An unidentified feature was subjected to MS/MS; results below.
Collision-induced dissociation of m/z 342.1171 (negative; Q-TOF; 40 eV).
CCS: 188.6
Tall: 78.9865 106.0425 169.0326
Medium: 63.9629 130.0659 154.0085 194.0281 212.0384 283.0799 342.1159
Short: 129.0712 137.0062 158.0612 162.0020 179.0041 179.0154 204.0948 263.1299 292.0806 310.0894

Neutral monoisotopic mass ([M-H]-): 342.1171 + 1.0073 = 343.1244 Da
Tolerance 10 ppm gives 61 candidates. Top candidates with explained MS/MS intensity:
C19H21NO3S +0.5 ppm, 99%
C16H22FNO4S -2.9 ppm, 97%
C13H22N5O2PS +3.5 ppm, 96%
C12H18FN7O2S +5.0 ppm, 96%
Scoring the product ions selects C19H21NO3S (mass error +0.5 ppm, RDBE 10).
With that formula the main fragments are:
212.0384 C9H10NO3S-, loss of C10H10
194.0281 C9H8NO2S-, loss of C10H12O
169.0326 C8H9O2S-, loss of C11H11NO
154.0085 C7H6O2S-, loss of C12H14NO
78.9865 CH3O2S-, loss of C18H17NO
Fragment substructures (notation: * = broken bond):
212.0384 *NC(=O)c1ccc(C)c(S(C)(=O)=O)c1
169.0326 *c1ccc(C)c(S(C)(=O)=O)c1
78.9865 *S(C)(=O)=O
Our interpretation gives 3-methanesulfonyl-4-methyl-N-(2-methyl-2,3-dihydro-1H-inden-2-yl)benzamide (C19H21NO3S): Cc1ccc(C(=O)NC2(C)Cc3ccccc3C2)cc1S(C)(=O)=O
